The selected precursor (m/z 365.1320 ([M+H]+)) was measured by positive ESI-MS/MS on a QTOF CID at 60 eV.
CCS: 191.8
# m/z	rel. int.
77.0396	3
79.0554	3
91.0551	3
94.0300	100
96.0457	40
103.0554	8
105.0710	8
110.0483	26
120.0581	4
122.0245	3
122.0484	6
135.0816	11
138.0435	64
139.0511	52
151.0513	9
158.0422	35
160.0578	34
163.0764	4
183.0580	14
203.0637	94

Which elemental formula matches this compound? C18H18F2N2O4
Connectivity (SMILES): COc1ccc2c(c1)C(NC(=O)c1cncc(OCC(F)F)c1)CCO2
Compound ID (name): 5-(2,2-difluoroethoxy)-N-[(4S)-6-methoxy-3,4-dihydro-2H-1-benzopyran-4-yl]pyridine-3-carboxamide
